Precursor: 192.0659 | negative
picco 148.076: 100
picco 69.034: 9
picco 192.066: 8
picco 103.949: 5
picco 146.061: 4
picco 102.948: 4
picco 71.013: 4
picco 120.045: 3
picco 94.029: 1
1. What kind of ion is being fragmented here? [M-H]-
2. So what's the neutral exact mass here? 193.0739
3. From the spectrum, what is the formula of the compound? C10H11NO3
4. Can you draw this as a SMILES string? O=C(O)C1CC(O)(c2cccnc2)C1
5. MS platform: Orbitrap ID-X
6. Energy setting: 20% (normalized)
